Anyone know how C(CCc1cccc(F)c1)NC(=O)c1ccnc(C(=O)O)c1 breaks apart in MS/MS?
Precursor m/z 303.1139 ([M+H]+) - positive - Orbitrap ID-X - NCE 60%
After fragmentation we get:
strong (>30%): 133.0445 [C9H6F+] 159.0603 185.0635 186.0714 212.0873
medium (5-30%): 109.0445 [C7H6F+] 153.0696 162.0712 [C10H9FN+] 165.0697 173.0762 183.0605 198.0714 199.0792 200.0870 211.0794 229.1141 [C14H14FN2+]
